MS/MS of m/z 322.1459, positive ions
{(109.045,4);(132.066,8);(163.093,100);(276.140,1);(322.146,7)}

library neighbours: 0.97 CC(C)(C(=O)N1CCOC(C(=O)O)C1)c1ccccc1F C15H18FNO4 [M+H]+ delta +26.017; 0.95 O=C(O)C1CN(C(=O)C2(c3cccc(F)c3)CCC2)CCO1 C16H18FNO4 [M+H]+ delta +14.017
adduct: [M+H]+
formula: C17H20FNO4
diagnostic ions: 109.045 = fluorobenzyl
smiles: O=C(O)C1CN(C(=O)C2(c3cccc(F)c3)CCCC2)CCO1
name: 4-[1-(3-fluorophenyl)cyclopentanecarbonyl]morpholine-2-carboxylic acid
instrument: Bruker timsTOF Pro 2
collision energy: 20 eV
ccs: 168.2
